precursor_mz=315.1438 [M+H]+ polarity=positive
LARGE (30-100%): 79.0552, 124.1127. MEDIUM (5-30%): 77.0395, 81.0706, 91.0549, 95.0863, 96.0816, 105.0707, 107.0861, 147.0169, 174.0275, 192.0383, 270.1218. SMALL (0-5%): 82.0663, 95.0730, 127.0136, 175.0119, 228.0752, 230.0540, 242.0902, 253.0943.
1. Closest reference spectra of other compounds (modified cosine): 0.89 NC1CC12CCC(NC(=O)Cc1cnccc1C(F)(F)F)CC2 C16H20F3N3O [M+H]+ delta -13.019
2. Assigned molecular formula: C14H17F3N4O
3. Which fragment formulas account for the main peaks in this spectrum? 147.0169 C5H2F3N2+; 124.1127 C8H14N+; 81.0706 C6H9+
4. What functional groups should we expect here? amide; primary amine; pyrimidine; trifluoromethyl
5. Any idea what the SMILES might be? NC1CC12CCC(NC(=O)c1cc(C(F)(F)F)ncn1)CC2
6. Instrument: Bruker timsTOF Pro 2
7. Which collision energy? 40 eV
8. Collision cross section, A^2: 174.4
